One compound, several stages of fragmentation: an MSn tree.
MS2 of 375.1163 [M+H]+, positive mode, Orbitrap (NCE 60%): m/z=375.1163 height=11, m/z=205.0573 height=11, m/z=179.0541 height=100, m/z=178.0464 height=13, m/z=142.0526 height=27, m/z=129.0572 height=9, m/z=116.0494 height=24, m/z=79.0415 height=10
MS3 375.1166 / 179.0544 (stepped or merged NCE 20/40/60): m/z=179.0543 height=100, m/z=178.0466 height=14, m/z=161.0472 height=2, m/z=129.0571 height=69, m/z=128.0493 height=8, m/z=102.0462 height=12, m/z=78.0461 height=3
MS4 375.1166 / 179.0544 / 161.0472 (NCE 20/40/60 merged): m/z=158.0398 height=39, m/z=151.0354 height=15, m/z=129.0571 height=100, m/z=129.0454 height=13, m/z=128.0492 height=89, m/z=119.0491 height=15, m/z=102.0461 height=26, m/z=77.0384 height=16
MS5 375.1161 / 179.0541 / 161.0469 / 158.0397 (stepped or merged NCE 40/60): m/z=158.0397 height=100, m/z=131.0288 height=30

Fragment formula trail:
C20H13F2N6+, minus C10H6N5 gives C10H7F2N+
1. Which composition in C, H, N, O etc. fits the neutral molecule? C20H12F2N6
2. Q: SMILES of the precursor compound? FC(F)(c1ccc2ncccc2c1)c1nnc2ccc(-c3ccncc3)nn12
